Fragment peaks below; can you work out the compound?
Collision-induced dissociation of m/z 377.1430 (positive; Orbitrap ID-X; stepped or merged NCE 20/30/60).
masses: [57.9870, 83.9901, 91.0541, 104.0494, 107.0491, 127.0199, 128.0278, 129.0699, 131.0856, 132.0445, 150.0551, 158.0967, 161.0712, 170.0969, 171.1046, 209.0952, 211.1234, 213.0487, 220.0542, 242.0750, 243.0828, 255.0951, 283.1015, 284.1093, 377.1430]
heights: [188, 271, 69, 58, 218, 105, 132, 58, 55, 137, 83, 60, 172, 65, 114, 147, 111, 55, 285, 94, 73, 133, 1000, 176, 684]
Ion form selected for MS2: [M+H-H2O]+. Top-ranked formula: C21H22N4O2S. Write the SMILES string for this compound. c1ccc(OCc2nnc(SCC(=O)c3ccc4c(c3)CCCC4)n2N)cc1. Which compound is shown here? 2-{[4-amino-5-(phenoxymethyl)-4H-1,2,4-triazol-3-yl]sulfanyl}-1-(5,6,7,8-tetrahydro-2-naphthalenyl)ethanone.
